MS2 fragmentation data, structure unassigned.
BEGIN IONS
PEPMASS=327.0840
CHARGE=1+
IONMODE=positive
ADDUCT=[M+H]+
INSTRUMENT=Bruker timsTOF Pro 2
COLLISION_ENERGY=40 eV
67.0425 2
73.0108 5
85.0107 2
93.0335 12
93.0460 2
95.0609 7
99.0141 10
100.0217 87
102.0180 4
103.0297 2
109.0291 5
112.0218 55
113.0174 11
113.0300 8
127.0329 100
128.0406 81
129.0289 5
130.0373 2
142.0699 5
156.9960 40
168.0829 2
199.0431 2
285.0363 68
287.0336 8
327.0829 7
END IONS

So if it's [M+H]+, the molecule itself is 327.0840 - 1.0073 = 326.0767 Da.
My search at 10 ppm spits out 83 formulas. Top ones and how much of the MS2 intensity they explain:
C14H16ClFN4S -0.3 ppm, 97%
C9H13F3N6O2S -1.7 ppm, 86%
C14H18N2O3S2 +2.6 ppm, 98%
C11H14ClF3N4O2 +3.0 ppm, 96%
C10H14F3N4O3P +3.6 ppm, 97%
Given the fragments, C14H18N2O3S2 is the most plausible formula (+2.6 ppm; RDBE 7).
Interpreting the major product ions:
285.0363 C11H13N2O3S2+, loss of propene (C3H6)
128.0406 C5H8N2S+, loss of C9H11O3S
127.0329 C5H7N2S+, loss of C9H12O3S
112.0218 C5H6NS+, loss of C9H13NO3S
100.0217 C4H6NS+, loss of C10H13NO3S
Fragment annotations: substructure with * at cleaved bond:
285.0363 *Oc1ccc(S(=O)(=O)NCc2scnc2C)cc1
128.0406 *NCc1scnc1C
127.0329 *NCc1scnc1C
112.0218 *Cc1scnc1C
Confirmed: Cc1ncsc1CNS(=O)(=O)c1ccc(OC(C)C)cc1 (C14H18N2O3S2).
